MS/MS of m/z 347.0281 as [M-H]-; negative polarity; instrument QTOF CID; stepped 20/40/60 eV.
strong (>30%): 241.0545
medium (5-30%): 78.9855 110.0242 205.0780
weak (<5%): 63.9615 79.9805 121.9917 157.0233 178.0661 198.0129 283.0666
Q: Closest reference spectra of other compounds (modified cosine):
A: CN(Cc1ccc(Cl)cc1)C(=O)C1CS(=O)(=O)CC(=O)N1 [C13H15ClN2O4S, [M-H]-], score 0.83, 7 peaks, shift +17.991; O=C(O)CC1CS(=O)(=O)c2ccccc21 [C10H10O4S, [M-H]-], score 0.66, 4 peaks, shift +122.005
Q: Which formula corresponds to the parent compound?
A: C13H14ClFN2O4S
Q: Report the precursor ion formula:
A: C13H13ClFN2O4S-
Q: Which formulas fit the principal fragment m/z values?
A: 205.0780 C11H10FN2O-, 110.0242 C5H4NO2-, 78.9855 CH3O2S-
Q: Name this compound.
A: (3R)-N-[(2-chloro-4-fluorophenyl)methyl]-N-methyl-1,1,5-trioxo-1lambda6-thiomorpholine-3-carboxamide
Q: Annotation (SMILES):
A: C1(C(=O)N(C)Cc2ccc(F)cc2Cl)CS(=O)(=O)CC(=O)N1
